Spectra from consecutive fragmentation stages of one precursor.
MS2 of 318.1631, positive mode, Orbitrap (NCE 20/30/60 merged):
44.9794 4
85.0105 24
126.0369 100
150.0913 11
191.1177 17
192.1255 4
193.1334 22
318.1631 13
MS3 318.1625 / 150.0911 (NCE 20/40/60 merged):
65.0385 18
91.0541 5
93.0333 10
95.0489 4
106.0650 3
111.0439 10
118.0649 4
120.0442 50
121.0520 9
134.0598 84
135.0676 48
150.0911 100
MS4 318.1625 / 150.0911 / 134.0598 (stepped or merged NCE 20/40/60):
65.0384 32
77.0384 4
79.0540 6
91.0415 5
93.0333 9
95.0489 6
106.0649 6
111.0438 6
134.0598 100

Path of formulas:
C17H24N3OS+, minus C8H12N2S gives C9H12NO+, minus CH4 gives C8H8NO+
{"adduct": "[M+H]+", "formula": "C17H23N3OS", "smiles": "COc1ccccc1N1CCN(Cc2sc(C)nc2C)CC1", "name": "1-[(2,4-dimethyl-1,3-thiazol-5-yl)methyl]-4-(2-methoxyphenyl)piperazine"}
